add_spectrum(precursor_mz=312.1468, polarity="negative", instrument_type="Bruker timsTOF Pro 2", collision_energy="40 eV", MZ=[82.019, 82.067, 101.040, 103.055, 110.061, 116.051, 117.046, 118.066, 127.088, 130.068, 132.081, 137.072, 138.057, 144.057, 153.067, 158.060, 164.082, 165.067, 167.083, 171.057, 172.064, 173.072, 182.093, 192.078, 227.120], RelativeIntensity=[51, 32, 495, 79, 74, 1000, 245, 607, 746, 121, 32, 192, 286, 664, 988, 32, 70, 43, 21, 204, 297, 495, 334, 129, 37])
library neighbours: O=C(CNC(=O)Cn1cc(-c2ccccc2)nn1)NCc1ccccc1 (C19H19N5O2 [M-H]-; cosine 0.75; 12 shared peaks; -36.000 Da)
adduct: [M-H]-
candidate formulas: C16H19N5O2 (+0.6 ppm), C13H20FN5O3 (-3.0 ppm), C10H21F2N5O4 (-6.7 ppm), C9H24N5O5P (+8.2 ppm); 25 CHNOPSFCl formulas within 10 ppm
formula: C16H19N5O2
smiles: NC(=O)C1(NC(=O)Cn2cc(-c3ccccc3)nn2)CCCC1
